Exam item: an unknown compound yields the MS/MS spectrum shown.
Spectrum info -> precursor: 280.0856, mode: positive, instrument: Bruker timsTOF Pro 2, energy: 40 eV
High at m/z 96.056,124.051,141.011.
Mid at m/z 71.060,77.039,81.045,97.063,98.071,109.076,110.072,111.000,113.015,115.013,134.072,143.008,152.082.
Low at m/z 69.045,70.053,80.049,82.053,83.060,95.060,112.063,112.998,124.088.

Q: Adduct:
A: [M+H]+
Q: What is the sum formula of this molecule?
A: C13H14ClN3O2
Q: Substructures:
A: amide; benzene ring; pyrazole; aryl chloride
Q: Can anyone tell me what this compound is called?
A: 3-(2-chlorophenoxy)-N-(1-methyl-1H-pyrazol-4-yl)propanamide
Q: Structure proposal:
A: Cn1cc(NC(=O)CCOc2ccccc2Cl)cn1
